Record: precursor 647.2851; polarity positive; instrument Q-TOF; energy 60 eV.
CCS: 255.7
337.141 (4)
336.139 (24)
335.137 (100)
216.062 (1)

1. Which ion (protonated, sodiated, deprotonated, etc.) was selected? [2M+Na]+
2. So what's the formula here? C18H20N2O3
3. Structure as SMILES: c1(C(=O)NCC(=O)N2Cc3ccccc3C2)occc1C(C)C
